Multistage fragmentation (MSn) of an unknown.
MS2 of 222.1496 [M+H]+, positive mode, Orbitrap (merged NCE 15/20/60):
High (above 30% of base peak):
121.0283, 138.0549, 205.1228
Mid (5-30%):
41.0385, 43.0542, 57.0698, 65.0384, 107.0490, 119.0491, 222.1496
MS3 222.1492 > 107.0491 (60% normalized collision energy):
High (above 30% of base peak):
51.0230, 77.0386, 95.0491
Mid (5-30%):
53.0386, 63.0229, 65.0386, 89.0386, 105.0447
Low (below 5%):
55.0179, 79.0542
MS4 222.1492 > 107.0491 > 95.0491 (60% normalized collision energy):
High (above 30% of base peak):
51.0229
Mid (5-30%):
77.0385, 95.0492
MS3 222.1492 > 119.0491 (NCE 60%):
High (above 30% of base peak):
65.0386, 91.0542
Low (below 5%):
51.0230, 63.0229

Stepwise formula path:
C13H20NO2+ -(C6H13NO)-> C7H7O+ -(C)-> C6H7O+
C13H20NO2+ -(C5H13NO)-> C8H7O+
Question: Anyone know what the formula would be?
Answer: C13H19NO2
Question: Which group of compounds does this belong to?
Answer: Phenol ethers
Question: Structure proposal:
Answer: CCCCCCOc1ccccc1C(N)=O
Question: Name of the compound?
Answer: exalamide
